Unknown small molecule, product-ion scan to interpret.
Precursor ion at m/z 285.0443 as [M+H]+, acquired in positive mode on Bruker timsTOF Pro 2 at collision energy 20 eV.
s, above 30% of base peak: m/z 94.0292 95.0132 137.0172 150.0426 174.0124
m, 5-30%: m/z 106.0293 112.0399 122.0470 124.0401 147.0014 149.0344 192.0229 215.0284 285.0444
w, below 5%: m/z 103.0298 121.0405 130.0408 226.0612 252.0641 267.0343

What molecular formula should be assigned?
C13H8N4O2S
What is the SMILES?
N#Cc1ccc(SCc2noc(-c3ccco3)n2)nc1
